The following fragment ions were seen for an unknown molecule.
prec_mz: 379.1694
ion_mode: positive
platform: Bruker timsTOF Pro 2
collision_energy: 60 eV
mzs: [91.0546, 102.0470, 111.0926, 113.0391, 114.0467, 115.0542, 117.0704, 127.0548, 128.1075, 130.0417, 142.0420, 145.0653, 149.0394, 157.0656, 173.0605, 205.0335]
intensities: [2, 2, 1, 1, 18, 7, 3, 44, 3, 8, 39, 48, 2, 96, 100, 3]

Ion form [M+H]+; neutral M computed as 379.1694 - 1.0073 = 378.1621.
Mass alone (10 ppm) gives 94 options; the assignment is C19H26N2O4S, error +2.1 ppm, RDBE 8.
Interpreting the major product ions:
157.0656 C11H9O+, loss of C8H18N2O3S
145.0653 C10H9O+, loss of C9H18N2O3S
142.0420 C10H6O+, loss of C9H21N2O3S
128.1075 C7H14NO+, loss of C12H13NO3S
127.0548 C10H7+, loss of C9H20N2O4S
117.0704 C9H9+, loss of C10H18N2O4S
115.0542 C9H7+, loss of C10H20N2O4S
114.0467 C9H6+, loss of C10H21N2O4S
Give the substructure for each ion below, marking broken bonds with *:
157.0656 *c1ccc(OC)c2ccccc12
145.0653 *Oc1ccc(*)c2ccccc12
142.0420 *Oc1ccc(*)c2ccccc12
128.1075 *CN1CCOCC1(C)C
The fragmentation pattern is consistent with COc1ccc(S(=O)(=O)NCCN2CCOCC2(C)C)c2ccccc12, formula C19H26N2O4S.
